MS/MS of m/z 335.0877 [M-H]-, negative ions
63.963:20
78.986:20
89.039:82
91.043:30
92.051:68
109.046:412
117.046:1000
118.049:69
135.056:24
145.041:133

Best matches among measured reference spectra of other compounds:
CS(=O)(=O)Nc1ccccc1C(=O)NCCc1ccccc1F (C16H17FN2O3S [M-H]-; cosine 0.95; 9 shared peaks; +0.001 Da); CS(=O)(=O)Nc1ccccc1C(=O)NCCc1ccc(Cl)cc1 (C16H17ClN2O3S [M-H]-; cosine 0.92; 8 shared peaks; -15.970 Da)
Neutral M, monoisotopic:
336.0944
Formulas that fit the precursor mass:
C16H17FN2O3S (+1.7 ppm), C10H20Cl2F2N4O2 (+5.5 ppm), C10H16N4O9 (+9.7 ppm); 94 CHNOPSFCl formulas within 10 ppm
Molecular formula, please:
C16H17FN2O3S
Identify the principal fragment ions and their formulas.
145.041 C8H5N2O-, 117.046 C7H5N2-, 109.046 C7H6F-, 92.051 C6H6N-, 89.039 C7H5-
In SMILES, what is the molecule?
c1(NS(C)(=O)=O)ccccc1C(=O)NCCc1cccc(F)c1
Instrument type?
Bruker timsTOF Pro 2
Energy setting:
60 eV
CCS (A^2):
176.1
